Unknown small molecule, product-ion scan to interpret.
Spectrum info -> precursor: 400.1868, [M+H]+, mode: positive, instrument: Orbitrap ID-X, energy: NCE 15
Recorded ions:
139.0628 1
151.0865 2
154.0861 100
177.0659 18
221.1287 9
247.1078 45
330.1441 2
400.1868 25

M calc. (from [M+H]+): 400.1868 - 1.0073 = 399.1795 Da
Filtering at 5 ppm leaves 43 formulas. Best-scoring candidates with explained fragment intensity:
C21H25N3O5 +0.3 ppm, 100%
C16H26ClN7O3 +2.4 ppm, 100%
C15H26N7O4P +2.8 ppm, 100%
Result: C21H25N3O5 (+0.3 ppm, RDBE 11). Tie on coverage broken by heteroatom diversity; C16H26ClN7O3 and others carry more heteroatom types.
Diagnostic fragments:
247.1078 C13H15N2O3+, loss of C8H11NO2
221.1287 C12H17N2O2+, loss of C9H9NO3
177.0659 C9H9N2O2+, loss of C12H17NO3
154.0861 C8H12NO2+, loss of C13H14N2O3
Final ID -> COc1cccc(NC(=O)Nc2ccc3c(c2)N(C)C(=O)C(C)(C)CO3)c1OC | C21H25N3O5
